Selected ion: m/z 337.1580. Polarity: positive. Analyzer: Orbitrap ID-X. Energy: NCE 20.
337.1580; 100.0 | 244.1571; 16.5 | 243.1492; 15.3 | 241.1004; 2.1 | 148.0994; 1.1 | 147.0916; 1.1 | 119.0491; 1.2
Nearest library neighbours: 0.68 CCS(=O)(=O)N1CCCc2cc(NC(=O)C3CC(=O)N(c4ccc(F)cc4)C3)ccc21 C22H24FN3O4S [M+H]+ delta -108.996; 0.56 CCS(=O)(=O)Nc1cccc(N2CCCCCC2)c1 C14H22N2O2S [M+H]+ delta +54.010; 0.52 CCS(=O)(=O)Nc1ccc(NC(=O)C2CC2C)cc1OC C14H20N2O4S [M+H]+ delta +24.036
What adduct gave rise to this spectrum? [M+H]+
Suggest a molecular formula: C17H24N2O3S
Exercise: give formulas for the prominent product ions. 244.1571 C15H20N2O+, 243.1492 C15H19N2O+
Canonical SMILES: CCS(=O)(=O)N1CCCc2ccc(NC(=O)C3CCCC3)cc21
